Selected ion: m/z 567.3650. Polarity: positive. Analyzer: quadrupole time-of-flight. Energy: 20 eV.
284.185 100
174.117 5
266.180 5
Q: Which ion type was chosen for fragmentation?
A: [2M+H]+
Q: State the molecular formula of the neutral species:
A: C15H25NO4
Q: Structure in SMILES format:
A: C1(CC(=O)N(CCC(=O)O)C2CCOCC2)CCCC1
